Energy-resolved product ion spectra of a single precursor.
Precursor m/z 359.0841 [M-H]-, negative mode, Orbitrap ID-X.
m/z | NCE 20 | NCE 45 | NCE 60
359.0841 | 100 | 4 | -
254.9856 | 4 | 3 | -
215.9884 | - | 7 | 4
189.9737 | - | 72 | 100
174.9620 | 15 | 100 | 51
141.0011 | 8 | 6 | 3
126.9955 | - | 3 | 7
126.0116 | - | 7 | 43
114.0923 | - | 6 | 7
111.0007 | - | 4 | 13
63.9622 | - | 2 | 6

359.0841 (C15H20ClN2O4S-) is most intense at low collision energy but is overtaken by 189.9737 (C6H5ClNO2S-) at high collision energy.
FRAGMENTS	189.9737 C6H5ClNO2S-; 174.9620 C6H4ClO2S-; 111.0007 C6H4Cl-
FORMULA	C15H21ClN2O4S
SMILES	CC(NS(=O)(=O)c1ccc(Cl)cc1)C(=O)NCC1(O)CCCC1
